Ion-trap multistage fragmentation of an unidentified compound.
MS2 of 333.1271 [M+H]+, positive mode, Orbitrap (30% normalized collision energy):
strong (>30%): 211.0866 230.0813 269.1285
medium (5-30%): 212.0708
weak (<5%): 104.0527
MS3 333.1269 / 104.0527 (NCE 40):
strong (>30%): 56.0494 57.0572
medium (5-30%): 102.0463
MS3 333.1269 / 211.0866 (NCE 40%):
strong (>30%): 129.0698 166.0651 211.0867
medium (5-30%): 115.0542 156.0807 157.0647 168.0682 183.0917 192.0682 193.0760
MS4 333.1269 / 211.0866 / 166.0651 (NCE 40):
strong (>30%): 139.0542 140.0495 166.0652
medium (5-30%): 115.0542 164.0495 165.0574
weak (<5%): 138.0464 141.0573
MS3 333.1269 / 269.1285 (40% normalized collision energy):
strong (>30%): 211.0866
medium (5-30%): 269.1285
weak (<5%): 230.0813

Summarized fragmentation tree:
C17H21N2O3S+, minus C13H11NO3 gives C4H10NS+
C17H21N2O3S+, minus C4H10O2S gives C13H11N2O+, minus CH3NO gives C12H8N+
C17H21N2O3S+, minus CH4OS gives C16H17N2O2+
FORMULA: C17H20N2O3S
SMILES: Cc1[nH]c(=O)c(C(=O)NC(C)C[S+](C)[O-])cc1-c1ccccc1
